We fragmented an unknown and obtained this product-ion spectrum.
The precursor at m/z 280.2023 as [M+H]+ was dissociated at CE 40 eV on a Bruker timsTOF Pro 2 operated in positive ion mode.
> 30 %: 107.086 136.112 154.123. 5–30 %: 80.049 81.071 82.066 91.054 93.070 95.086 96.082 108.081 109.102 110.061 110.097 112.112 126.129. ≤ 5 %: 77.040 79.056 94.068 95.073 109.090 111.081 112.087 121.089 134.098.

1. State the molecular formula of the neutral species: C15H25N3O2
2. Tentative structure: CCc1noc(C)c1NC(=O)CC(C)C1CCNCC1
